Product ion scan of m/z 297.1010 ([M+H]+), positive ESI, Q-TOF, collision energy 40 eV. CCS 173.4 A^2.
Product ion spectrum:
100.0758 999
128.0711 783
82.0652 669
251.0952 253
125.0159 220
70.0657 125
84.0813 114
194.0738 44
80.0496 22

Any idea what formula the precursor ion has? C14H18ClN2O3+. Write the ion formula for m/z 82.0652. C5H8N+. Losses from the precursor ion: CH2O2 (formic acid (or H2O + CO)) to 251.0952. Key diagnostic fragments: 125.0159 = chlorobenzyl; 70.0657 = pyrrolinium (proline/pyrrolidine immonium). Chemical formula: C14H17ClN2O3. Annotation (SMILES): O=C(CN1CCCC1C(=O)O)NCc1cccc(Cl)c1.
